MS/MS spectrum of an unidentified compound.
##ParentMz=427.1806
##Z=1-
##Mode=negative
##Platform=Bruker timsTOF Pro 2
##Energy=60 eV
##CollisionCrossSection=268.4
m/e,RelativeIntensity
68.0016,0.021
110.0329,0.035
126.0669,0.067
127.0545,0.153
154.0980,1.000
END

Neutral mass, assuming [M-H]-: 427.1806 + 1.0073 = 428.1879 Da.
Formula: C22H28N4O3S, -0.8 ppm, RDBE 11 (one of 149 candidates at 10 ppm).
So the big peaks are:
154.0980 C7H12N3O-, loss of C15H15NO2S
126.0669 C5H8N3O-, loss of C17H19NO2S
Annotated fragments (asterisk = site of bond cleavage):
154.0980 *c1noc(CN(CC)CC)n1
Here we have N-(1-{5-[(diethylamino)methyl]-1,2,4-oxadiazol-3-yl}cyclopentyl)naphthalene-1-sulfonamide, C22H28N4O3S, whose SMILES is CCN(CC)Cc1nc(C2(NS(=O)(=O)c3cccc4ccccc34)CCCC2)no1.
